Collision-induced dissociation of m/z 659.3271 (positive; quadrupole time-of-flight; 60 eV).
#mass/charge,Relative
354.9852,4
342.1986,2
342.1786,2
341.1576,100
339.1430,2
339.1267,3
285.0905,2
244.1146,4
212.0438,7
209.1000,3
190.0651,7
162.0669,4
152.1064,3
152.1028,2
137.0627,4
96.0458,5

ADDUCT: [2M+Na]+
NEUTRAL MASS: 318.1692
FORMULA: C16H22N4O3
FRAGMENTS: 212.0438 C9H7N3NaO2+; 162.0669 C8H8N3O+; 96.0458 C5H6NO+
GROUPS: urea; furan; pyrazole
NAME: 2-ethyl-N-[3-(furan-2-yl)-1-methyl-1H-pyrazol-4-yl]-1,4-oxazepane-4-carboxamide
SMILES: CCC1CN(C(=O)Nc2cn(C)nc2-c2ccco2)CCCO1
